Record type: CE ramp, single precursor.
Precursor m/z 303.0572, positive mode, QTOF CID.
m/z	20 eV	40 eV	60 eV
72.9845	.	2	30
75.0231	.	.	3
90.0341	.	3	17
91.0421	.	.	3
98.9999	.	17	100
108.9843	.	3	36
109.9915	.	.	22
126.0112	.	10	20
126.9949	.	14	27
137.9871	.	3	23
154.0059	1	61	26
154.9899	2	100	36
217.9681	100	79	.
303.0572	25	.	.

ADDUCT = [M+H]+
FRAGMENTS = 217.9681 C7H5ClNO3S+; 137.9871 C7H3ClO+; 108.9843 C6H2Cl+
FORMULA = C12H15ClN2O3S
SMILES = C=C(C)CN(C)C(=O)c1ccc(S(N)(=O)=O)cc1Cl
